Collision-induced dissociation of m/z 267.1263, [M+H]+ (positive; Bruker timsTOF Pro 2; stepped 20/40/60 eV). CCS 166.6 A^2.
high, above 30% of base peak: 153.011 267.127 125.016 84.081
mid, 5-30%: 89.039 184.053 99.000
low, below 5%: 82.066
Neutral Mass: 266.1186
Precursor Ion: C14H20ClN2O+
Formula: C14H19ClN2O
Groups: amide, secondary amine, benzene ring, piperidine, aryl chloride
Name: 4-chloro-N,3-dimethyl-N-(piperidin-4-yl)benzamide
Smiles: C1CNCCC1N(C)C(=O)c1ccc(Cl)c(C)c1
